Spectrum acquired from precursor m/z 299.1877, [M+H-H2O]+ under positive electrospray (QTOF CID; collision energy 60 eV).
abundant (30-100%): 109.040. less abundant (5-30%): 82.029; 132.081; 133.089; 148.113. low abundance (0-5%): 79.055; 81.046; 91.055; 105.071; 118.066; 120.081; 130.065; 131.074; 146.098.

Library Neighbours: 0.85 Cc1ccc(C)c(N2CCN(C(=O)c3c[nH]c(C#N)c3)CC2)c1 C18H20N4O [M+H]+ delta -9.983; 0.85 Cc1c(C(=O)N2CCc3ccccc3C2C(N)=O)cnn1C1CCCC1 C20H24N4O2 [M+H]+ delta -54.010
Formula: C17H24N4O2
Fragments: 118.066 C8H8N+; 109.040 C5H5N2O+; 82.029 C4H4NO+
Groups: alcohol; urea; benzene ring; pyrrolidine; imidazole
Name: 2-(2-hydroxypropan-2-yl)-N-[(4-methyl-1H-1,3-benzodiazol-2-yl)methyl]pyrrolidine-1-carboxamide
Smiles: Cc1cccc2[nH]c(CNC(=O)N3CCCC3C(C)(C)O)nc12
